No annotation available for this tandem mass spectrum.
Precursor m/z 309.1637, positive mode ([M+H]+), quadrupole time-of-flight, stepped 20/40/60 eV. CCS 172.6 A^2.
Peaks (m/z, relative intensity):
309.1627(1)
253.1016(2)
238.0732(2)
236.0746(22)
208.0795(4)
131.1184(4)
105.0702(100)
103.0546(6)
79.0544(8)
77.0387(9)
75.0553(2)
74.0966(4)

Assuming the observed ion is [M+H]+, M is 309.1637 - 1.0073 = 308.1564 Da.
28 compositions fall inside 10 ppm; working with C16H24N2O2S (+1.9 ppm; RDBE 6).
Diagnostic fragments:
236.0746 C12H14NO2S+, loss of C4H11N
208.0795 C11H14NOS+, loss of C5H11NO
131.1184 C6H15N2O+, loss of C10H10OS
105.0702 C8H9+, loss of C8H16N2O2S
103.0546 C8H7+, loss of C8H18N2O2S
79.0544 C6H7+, loss of C10H18N2O2S
77.0387 C6H5+, loss of C10H20N2O2S; phenyl
74.0966 C4H12N+, loss of C12H13NO2S
Substructure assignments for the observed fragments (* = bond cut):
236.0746 *C(=O)CNC(=O)CSCc1cccc(C)c1
208.0795 *CNC(=O)CSCc1cccc(C)c1
131.1184 *NCC(=O)NC(C)(C)C
105.0702 *Cc1cccc(C)c1
The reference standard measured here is N-tert-butyl-2-(2-{[(3-methylphenyl)methyl]sulfanyl}acetamido)acetamide, C16H24N2O2S, Cc1cccc(CSCC(=O)NCC(=O)NC(C)(C)C)c1.
